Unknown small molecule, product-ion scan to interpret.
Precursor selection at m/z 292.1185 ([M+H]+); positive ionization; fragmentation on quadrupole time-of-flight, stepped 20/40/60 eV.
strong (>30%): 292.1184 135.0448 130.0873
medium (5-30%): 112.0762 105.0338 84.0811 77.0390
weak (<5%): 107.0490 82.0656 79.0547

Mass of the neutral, [M+H]+ basis: 292.1185 - 1.0073 = 291.1112 Da
Exam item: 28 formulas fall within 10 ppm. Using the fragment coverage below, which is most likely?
C8H17N7O3S -0.5 ppm, 100%
C15H17NO5 +1.9 ppm, 100%
C9H18N5O4P +5.4 ppm, 100%
C13H14FN5O2 -6.6 ppm, 100%
C8H14FN7O4 +7.2 ppm, 100%
Rather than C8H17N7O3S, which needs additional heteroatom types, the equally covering C15H17NO5 is selected (+1.9 ppm, RDBE 8).
Here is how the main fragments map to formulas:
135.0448 C8H7O2+, loss of C7H11NO3; methylenedioxybenzyl or methoxybenzoyl
130.0873 C6H12NO2+, loss of C9H6O3
112.0762 C6H10NO+, loss of C9H8O4
105.0338 C7H5O+, loss of C8H13NO4
84.0811 C5H10N+, loss of C10H8O5; tetrahydropyridinium (piperidine type)
79.0547 C6H7+, loss of C9H11NO5
77.0390 C6H5+, loss of C9H13NO5; phenyl
Substructure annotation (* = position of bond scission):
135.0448 *Cc1ccc2c(c1)OCO2
130.0873 *N1CCC(C(=O)O)CC1
84.0811 *C1CCN(*)CC1
This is 1-[2-(1,3-dioxaindan-5-yl)acetyl]piperidine-4-carboxylic acid (C15H17NO5): O=C(O)C1CCN(C(=O)Cc2ccc3c(c2)OCO3)CC1
